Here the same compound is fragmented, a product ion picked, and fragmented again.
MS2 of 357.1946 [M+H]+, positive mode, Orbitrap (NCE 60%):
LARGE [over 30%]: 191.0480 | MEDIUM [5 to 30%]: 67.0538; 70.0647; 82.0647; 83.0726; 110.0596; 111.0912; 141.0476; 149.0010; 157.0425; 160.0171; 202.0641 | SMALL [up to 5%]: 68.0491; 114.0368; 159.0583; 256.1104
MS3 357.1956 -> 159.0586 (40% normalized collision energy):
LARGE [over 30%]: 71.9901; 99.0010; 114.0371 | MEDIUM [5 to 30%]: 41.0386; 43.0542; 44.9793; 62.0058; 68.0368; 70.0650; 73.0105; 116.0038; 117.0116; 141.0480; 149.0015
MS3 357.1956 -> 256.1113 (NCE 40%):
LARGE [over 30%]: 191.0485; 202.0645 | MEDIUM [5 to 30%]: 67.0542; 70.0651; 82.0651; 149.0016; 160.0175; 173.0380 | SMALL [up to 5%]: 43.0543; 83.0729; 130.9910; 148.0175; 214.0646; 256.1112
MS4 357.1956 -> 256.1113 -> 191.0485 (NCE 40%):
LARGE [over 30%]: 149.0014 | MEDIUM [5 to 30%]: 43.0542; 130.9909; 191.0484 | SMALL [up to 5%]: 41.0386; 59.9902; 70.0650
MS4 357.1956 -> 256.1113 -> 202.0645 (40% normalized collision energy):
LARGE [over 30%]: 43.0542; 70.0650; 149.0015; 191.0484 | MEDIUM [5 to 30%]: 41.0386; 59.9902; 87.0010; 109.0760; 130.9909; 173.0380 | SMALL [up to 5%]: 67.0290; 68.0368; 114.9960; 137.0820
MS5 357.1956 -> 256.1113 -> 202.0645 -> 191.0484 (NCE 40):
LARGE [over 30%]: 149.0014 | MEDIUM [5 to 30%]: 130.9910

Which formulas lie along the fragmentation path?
C16H29N4O3S+ -(C5H11NO)-> C11H18N3O2S+ -(C4H6)-> C7H12N3O2S+
Q: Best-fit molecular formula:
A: C16H28N4O3S
Q: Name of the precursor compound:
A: N-(BUTAN-2-YL)-1-{[1-(PROPAN-2-YL)-1H-IMIDAZOL-4-YL]SULFONYL}PIPERIDINE-4-CARBOXAMIDE
Q: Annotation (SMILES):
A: CCC(C)NC(=O)C1CCN(S(=O)(=O)c2cn(C(C)C)cn2)CC1
